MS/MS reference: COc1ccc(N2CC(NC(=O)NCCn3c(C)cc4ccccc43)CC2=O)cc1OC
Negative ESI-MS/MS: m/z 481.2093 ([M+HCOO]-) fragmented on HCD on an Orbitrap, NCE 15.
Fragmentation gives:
44.998 / 26.2
59.025 / 2.3 (CH3N2O-)
130.066 / 11.7 (C9H8N-)
216.114 / 72.4 (C12H14N3O-)
218.082 / 100.0 (C12H12NO3-)
435.204 / 85.4 (C24H27N4O4-)
481.209 / 13.2
